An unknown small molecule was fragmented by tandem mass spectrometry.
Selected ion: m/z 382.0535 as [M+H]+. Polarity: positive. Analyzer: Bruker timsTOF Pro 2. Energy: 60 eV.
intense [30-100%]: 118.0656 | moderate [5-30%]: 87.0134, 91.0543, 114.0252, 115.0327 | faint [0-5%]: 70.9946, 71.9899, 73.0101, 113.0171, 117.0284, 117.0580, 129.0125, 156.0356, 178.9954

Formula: C15H15N3O5S2
Groups: carboxylic acid, amide, aniline nitrogen, sulfonamide, benzene ring, thiazole
Smiles: CC(=O)Nc1nc(C)c(S(=O)(=O)N2c3ccccc3CC2C(=O)O)s1
